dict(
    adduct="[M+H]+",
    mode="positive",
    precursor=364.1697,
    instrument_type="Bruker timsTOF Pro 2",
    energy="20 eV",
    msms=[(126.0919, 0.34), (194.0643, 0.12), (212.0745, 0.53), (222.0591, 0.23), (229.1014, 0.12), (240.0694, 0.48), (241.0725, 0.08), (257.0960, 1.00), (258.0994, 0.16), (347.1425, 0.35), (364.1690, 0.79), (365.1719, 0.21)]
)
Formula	C18H25N3O3S
Fragments	347.1425 C18H23N2O3S+, 257.0960 C11H17N2O3S+, 240.0694 C11H14NO3S+, 222.0591 C11H12NO2S+, 212.0745 C10H14NO2S+, 194.0643 C10H12NOS+, 126.0919 C7H12NO+
Neutral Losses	H3N (ammonia) to 347.1425
Smiles	Cc1ccc(NC(=O)CSCC(=O)NC2CCCC(C(N)=O)C2)cc1
